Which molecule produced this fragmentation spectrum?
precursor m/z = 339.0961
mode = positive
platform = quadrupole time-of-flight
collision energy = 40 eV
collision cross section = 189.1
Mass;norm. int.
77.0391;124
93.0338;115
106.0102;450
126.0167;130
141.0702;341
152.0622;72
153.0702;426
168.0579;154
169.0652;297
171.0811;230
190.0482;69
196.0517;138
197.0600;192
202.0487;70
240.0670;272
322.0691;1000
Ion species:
[M+H]+
What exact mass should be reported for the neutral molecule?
338.0878
Which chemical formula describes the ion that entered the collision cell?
C16H14F3N2O3+
Assigned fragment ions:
322.0691 C16H11F3NO3+; 153.0702 C12H9+; 106.0102 C3H2F2NO+
Which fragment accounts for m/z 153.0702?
C12H9+
Losses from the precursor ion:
H3N (ammonia) to 322.0691
Diagnostic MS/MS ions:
77.0391 = phenyl
What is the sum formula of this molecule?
C16H13F3N2O3
Calculate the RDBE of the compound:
10
Functional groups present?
amide, benzene ring, trifluoromethyl
Structure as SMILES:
NC(=O)c1ccc(Oc2ccc(C(=O)NCC(F)(F)F)cc2)cc1
